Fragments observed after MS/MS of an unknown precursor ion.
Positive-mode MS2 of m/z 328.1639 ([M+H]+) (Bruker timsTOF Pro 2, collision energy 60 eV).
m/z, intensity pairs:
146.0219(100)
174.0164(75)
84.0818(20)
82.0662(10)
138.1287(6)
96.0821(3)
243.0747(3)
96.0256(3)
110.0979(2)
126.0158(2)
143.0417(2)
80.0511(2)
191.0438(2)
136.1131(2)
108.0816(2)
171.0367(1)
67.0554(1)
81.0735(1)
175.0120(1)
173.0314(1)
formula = C16H20F3N3O
smiles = O=C(NC1CCN(CC2CC2)CC1)c1ccc(C(F)(F)F)nc1
